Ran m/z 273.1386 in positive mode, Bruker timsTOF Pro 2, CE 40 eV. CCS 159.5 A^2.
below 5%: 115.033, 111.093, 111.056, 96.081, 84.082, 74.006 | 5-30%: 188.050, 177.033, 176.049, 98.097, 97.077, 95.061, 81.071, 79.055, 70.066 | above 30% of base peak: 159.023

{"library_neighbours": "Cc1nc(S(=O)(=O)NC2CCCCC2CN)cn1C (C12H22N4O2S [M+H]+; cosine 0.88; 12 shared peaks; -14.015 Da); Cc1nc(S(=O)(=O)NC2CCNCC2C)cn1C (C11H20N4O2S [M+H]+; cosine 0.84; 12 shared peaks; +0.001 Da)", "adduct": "[M+H]+", "formula": "C11H20N4O2S", "rdbe": "4", "smiles": "Cc1nc(S(=O)(=O)NCCC2CCCN2)cn1C"}
